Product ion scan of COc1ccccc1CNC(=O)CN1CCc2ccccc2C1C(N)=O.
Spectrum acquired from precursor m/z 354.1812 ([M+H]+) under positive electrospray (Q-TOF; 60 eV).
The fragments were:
| m/z | rel. int. | ion |
|---|---|---|
| 77.038 | 5 | C6H5+ |
| 91.055 | 100 | C7H7+ |
| 93.070 | 11 | C7H9+ |
| 105.070 | 5 | C8H9+ |
| 115.055 | 9 | C9H7+ |
| 116.062 | 6 | C9H8+ |
| 117.058 | 6 | C8H7N+ |
| 117.070 | 36 | C9H9+ |
| 121.065 | 25 | C8H9O+ |
| 130.065 | 7 | C9H8N+ |
| 132.081 | 69 | C9H10N+ |
| 134.061 | 7 | C8H8NO+ |
| 144.081 | 17 | C10H10N+ |
| 145.089 | 27 | C10H11N+ |
| 146.096 | 14 | C10H12N+ |
| 172.076 | 4 | C11H10NO+ |
Collision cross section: 187.8
